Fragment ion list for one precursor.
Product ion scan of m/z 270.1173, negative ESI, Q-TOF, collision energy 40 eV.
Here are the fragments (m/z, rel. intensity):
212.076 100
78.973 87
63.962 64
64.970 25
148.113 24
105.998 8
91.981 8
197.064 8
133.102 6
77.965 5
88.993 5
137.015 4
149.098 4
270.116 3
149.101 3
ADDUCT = [M-H]-
FORMULA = C13H21NO3S
GROUPS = alcohol, sulfonamide, benzene ring
NAME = N-(2-hydroxypropyl)-2,3,5,6-tetramethylbenzene-1-sulfonamide
SMILES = c1(C)c(C)cc(C)c(C)c1S(=O)(=O)NCC(C)O
